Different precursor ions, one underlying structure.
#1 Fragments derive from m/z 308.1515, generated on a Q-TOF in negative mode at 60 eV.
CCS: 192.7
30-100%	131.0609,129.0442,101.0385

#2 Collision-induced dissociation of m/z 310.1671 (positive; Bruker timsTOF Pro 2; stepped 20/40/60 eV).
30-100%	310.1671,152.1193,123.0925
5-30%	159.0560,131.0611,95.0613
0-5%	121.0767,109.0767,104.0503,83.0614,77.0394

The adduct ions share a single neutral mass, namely 309.1588 from 308.1515 as [M-H]-; 309.1598 from 310.1671 as [M+H]+.
Formula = C17H19N5O
Fragments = from the [M+H]+ precursor, 159.0560 C9H7N2O+; 152.1193 C8H14N3+; 131.0611 C8H7N2+; 123.0925 C7H11N2+; 95.0613 C5H7N2+
Smiles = Cn1ccnc1C1CCN(C(=O)Cc2n[nH]c3ccccc23)C1
